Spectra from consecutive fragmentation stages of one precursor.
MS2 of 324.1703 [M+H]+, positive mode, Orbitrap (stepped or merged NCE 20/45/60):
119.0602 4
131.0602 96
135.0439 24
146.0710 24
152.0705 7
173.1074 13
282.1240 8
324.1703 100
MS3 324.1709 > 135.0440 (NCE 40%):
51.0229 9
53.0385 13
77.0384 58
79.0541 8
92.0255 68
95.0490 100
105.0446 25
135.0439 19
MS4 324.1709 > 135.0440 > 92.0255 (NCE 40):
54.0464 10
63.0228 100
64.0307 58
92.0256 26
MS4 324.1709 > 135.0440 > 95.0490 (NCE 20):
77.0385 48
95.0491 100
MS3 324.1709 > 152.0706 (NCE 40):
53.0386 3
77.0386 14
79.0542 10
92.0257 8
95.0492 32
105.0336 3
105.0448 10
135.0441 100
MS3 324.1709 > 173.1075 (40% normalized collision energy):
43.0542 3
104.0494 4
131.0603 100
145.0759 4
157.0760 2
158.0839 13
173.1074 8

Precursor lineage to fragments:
C19H22N3O2+ -(C11H15N3)-> C8H7O2+ -(C2H3O)-> C6H4O+
C19H22N3O2+ -(C11H15N3)-> C8H7O2+ -(C2O)-> C6H7O+
C19H22N3O2+ -(C11H12N2)-> C8H10NO2+
C19H22N3O2+ -(C8H9NO2)-> C11H13N2+
{"formula": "C19H21N3O2", "smiles": "COc1ccccc1C(=O)NCc1ccc2c(c1)ncn2C(C)C", "name": "2-METHOXY-N-{[1-(PROPAN-2-YL)-1H-1,3-BENZODIAZOL-5-YL]METHYL}BENZAMIDE"}
